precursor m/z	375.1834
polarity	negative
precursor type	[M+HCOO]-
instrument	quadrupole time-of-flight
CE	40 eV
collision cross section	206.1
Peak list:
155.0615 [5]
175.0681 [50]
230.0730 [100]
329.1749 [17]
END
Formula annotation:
C18H23FN4O
Best-matching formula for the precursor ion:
C19H24FN4O3-
Connectivity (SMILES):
Cc1nccn1-c1ccc(CNC(=O)N2CCCC(C)C2)cc1F
